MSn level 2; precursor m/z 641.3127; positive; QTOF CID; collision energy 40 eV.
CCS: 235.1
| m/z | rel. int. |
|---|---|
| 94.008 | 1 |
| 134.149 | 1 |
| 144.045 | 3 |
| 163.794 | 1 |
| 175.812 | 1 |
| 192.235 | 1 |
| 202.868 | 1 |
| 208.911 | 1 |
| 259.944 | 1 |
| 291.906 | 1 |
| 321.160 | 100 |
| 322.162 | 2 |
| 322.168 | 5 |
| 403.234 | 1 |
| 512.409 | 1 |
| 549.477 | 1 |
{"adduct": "[2M+H]+", "neutral_mass": "320.1525", "formula": "C20H20N2O2", "groups": "amide; methoxy; nitrile; benzene ring", "smiles": "COc1cccc2c1CCCCN2C(=O)c1cccc(CC#N)c1"}
